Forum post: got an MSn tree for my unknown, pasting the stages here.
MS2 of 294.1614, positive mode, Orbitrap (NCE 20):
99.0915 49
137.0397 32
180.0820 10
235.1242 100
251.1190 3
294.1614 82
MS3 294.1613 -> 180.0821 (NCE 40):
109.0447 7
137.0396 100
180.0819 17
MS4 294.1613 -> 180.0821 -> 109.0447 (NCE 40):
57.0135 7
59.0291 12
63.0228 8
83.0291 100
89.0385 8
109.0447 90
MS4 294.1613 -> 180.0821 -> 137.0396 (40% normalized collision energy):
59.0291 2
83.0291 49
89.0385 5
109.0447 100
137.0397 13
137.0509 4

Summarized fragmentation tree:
C15H21FN3O2+ -(C5H10N2O)-> C10H11FNO+ -(C3H5NO)-> C7H6F+
C15H21FN3O2+ -(C5H10N2O)-> C10H11FNO+ -(C2H5N)-> C8H6FO+
Q: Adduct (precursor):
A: [M+H]+
Q: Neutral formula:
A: C15H20FN3O2
Q: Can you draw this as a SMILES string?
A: CNC(=O)CN1CCN(C(=O)c2cc(C)ccc2F)CC1
